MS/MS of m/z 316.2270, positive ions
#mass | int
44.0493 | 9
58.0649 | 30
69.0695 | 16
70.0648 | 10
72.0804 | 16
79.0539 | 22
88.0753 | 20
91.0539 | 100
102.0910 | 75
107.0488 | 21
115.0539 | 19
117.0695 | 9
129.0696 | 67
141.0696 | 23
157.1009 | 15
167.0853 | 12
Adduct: [M+H]+
Candidate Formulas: C20H29NO2 (-0.3 ppm), C10H27F2N7O2 (+0.9 ppm), C13H29N7S (-2.5 ppm); 7 CHNOPSFCl formulas within 5 ppm
Formula: C20H29NO2
Precursor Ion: C20H30NO2+
Smiles: c1cccc(C(O)(CC#CCN(CC)CCO)C2CCCC2)c1
Instrument: Orbitrap ID-X
Collision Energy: NCE 60%
